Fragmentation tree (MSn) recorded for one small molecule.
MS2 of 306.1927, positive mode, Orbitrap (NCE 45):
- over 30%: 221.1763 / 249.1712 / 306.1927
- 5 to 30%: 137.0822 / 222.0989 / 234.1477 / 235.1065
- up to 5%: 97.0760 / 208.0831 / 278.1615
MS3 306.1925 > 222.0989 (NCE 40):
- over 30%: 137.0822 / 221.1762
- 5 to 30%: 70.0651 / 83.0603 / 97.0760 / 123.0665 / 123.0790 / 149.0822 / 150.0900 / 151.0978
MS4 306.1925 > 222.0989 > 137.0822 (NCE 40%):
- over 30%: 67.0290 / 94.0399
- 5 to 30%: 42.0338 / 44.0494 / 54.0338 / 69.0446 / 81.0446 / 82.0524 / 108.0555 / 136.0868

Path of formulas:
C15H24N5O2+ -(C6H12)-> C9H12N5O2+ -(C3H3NO2)-> C6H9N4+
Anyone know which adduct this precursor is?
[M+H]+
Identify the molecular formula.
C15H23N5O2
Connectivity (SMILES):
CCCCCN1CCCn2c1nc1c2c(=O)n(C)c(=O)n1C
